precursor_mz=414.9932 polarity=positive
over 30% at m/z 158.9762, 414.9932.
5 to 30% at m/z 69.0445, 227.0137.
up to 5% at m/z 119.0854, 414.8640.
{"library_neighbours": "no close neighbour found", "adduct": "[M+H]+", "formula": "C18H14Cl4N2O", "fragments": "227.0137 C10H9Cl2N2+, 158.9762 C7H5Cl2+, 69.0445 C3H5N2+", "smiles": "Clc1ccc(C(Cn2ccnc2)OCc2c(Cl)cccc2Cl)c(Cl)c1", "name": "Isoconazole", "instrument": "Orbitrap ID-X", "collision_energy": "NCE 20"}
